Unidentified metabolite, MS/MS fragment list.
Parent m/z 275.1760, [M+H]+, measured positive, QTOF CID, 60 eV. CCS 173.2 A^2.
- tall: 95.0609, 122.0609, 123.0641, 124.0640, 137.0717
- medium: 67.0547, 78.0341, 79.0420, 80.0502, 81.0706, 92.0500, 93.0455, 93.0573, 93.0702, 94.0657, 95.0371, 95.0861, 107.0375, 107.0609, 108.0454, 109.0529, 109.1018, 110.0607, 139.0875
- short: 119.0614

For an [M+H]+ ion, the uncharged species has mass 275.1760 - 1.0073 = 274.1687 Da.
Note: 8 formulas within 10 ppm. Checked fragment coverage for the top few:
C13H23FN2O3 -2.0 ppm, 61%
C16H22N2O2 +2.2 ppm, 89%
C11H23ClN6 +5.3 ppm, 74%
C9H19FN8O +7.8 ppm, 88%
Rather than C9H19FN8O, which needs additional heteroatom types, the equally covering C16H22N2O2 is selected (+2.2 ppm, RDBE 7).
Working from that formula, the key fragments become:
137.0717 C7H9N2O+, loss of C9H14O
124.0640 C6H8N2O+, loss of C10H15O
122.0609 C7H8NO+, loss of C9H15NO
95.0609 C5H7N2+, loss of C11H16O2
80.0502 C5H6N+, loss of C11H17NO2
Matched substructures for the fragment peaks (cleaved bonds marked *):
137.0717 *NCc1cncc(OC)c1
124.0640 *NCc1cncc(O*)c1
122.0609 *Cc1cncc(OC)c1
80.0502 *c1cncc(*)c1
Identified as 2-{bicyclo[2.2.1]heptan-2-yl}-N-[(5-methoxypyridin-3-yl)methyl]acetamide (C16H22N2O2); SMILES: COc1cncc(CNC(=O)CC2CC3CCC2C3)c1
